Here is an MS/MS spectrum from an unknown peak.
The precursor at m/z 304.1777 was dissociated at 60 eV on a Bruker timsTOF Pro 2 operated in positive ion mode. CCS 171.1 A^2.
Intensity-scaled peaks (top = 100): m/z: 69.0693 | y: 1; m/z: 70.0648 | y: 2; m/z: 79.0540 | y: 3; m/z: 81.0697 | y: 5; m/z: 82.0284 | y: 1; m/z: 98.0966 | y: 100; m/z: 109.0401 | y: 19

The [M+H]+ assignment implies a neutral mass of 304.1777 - 1.0073 = 303.1704 Da.
Accurate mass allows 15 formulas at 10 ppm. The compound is C15H21N5O2 (+3.0 ppm, 8 rings plus double bonds).
How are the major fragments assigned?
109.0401 C5H5N2O+, loss of C10H17N3O
98.0966 C6H12N+, loss of C9H10N4O2
81.0697 C6H9+, loss of C9H13N5O2
Portions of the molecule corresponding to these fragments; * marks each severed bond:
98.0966 *C1CCCCCN1*
The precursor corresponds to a C15H21N5O2 species with structure CCC(=O)N1CCCCCC1c1noc(-c2cnn(C)c2)n1.
